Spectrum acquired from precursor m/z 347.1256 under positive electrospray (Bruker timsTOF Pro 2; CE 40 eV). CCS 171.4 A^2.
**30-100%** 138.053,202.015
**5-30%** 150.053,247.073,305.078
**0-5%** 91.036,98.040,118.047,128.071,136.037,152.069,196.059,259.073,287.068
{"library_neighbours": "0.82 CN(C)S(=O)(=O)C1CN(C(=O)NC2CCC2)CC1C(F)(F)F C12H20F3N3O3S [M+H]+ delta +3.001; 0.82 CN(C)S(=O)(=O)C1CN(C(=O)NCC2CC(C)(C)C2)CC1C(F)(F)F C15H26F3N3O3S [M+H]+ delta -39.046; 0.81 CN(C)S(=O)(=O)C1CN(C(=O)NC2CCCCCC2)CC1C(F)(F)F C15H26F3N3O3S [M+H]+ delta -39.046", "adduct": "[M+H]+", "formula": "C12H21F3N2O4S", "precursor_ion": "C12H22F3N2O4S+", "fragments": "305.078 C9H16F3N2O4S+; 247.073 C7H14F3N2O2S+; 202.015 C5H7F3NO2S+; 150.053 C6H7F3N+; 138.053 C5H7F3N+", "neutral_losses": "C3H6 (propene) to 305.078", "name": "N,N-dimethyl-1-[2-(propan-2-yloxy)acetyl]-4-(trifluoromethyl)pyrrolidine-3-sulfonamide", "smiles": "CC(C)OCC(=O)N1CC(C(F)(F)F)C(S(=O)(=O)N(C)C)C1"}
